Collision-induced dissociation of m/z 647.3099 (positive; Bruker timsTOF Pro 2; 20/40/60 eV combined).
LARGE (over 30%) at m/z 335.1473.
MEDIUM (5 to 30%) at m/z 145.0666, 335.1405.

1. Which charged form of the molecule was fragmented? [2M+Na]+
2. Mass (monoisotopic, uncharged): 312.1586
3. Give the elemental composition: C17H20N4O2
4. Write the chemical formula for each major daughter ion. 335.1473 C17H20N4NaO2+; 145.0666 C10H9O+
5. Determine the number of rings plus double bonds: 10
6. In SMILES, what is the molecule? c1cc(C(=O)NC(Cc2c[nH]cn2)C(=O)NC)cc(C2CC2)c1
